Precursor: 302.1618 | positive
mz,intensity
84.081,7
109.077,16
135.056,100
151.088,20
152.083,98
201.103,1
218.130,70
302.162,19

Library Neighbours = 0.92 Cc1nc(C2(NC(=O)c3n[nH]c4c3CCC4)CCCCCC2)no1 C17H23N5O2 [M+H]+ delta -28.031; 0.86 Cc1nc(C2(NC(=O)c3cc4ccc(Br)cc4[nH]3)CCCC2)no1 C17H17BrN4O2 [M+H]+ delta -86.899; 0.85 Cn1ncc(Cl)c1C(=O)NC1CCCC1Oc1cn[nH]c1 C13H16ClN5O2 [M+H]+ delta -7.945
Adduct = [M+H]+
Candidate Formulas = C15H19N5O2 (+2.2 ppm), C12H23ClF3N3 (+4.2 ppm), C10H25FN3O4P (-7.1 ppm); 22 CHNOPSFCl formulas within 10 ppm
Formula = C15H19N5O2
Precursor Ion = C15H20N5O2+
Fragments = 218.130 C12H16N3O+; 152.083 C7H10N3O+; 135.056 C7H7N2O+
Groups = amide, pyrazole
Smiles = Cc1nc(C2(NC(=O)c3cc(C4CC4)[nH]n3)CCCC2)no1
Instrument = Bruker timsTOF Pro 2
Collision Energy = 20 eV
Ccs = 172.3
